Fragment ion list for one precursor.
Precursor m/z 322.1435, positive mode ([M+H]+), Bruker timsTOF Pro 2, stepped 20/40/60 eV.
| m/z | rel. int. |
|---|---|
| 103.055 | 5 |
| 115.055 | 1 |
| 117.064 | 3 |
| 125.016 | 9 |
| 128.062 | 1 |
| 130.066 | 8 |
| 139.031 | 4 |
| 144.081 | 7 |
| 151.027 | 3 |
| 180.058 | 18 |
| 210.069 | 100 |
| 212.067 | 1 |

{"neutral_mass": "321.1356", "fragments": "210.069 C11H13ClNO+; 180.058 C10H11ClN+; 144.081 C10H10N+; 139.031 C8H8Cl+; 130.066 C9H8N+; 125.016 C7H6Cl+; 103.055 C8H7+", "diagnostic_ions": "125.016 = chlorobenzyl", "formula": "C15H20ClN5O", "rdbe": "8", "groups": "tertiary amine, benzene ring, morpholine, aryl chloride", "smiles": "CCCn1nnnc1CN1CCOC(c2ccccc2Cl)C1"}
